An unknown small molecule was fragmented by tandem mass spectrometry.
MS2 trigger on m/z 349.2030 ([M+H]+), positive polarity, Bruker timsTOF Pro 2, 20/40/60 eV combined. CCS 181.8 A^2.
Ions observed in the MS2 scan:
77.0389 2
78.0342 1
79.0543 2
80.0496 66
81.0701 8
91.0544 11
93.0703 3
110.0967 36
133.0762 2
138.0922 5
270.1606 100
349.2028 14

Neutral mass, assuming [M+H]+: 349.2030 - 1.0073 = 348.1957 Da.
Of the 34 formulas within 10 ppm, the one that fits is C21H24N4O (+2.0 ppm, RDBE 12).
Diagnostic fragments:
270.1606 C16H20N3O+, loss of C5H5N
110.0967 C7H12N+, loss of C14H13N3O
91.0544 C7H7+, loss of C14H18N4O; benzyl/tropylium
81.0701 C6H9+, loss of C15H16N4O
80.0496 C5H6N+, loss of C16H19N3O
The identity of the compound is c1ccc(Cc2noc(C34CCCC3CN(Cc3cc[nH]c3)C4)n2)cc1, formula C21H24N4O.
